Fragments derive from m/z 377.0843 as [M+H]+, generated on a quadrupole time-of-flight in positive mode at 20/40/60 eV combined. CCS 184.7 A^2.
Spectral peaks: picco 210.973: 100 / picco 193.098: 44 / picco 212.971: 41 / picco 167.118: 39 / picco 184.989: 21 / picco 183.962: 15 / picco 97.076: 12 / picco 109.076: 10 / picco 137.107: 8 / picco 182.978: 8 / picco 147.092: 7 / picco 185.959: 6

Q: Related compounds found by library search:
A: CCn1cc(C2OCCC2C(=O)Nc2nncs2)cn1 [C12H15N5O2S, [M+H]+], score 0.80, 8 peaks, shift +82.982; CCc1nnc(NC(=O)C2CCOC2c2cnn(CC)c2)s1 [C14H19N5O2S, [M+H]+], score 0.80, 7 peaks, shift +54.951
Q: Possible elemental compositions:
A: C17H17ClN4O2S (+2.5 ppm), C14H14F6O5 (+6.6 ppm), C13H13N8O4P (-7.2 ppm); 169 CHNOPSFCl formulas within 10 ppm
Q: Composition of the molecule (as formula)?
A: C17H17ClN4O2S
Q: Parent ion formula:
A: C17H18ClN4O2S+
Q: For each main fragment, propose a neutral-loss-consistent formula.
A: 210.973 C8H4ClN2OS+, 193.098 C10H13N2O2+, 167.118 C9H15N2O+
Q: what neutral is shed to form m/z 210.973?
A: C9H14N2O
Q: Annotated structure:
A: Cc1c(C2OCCC2C(=O)Nc2nc3ccc(Cl)cc3s2)cnn1C
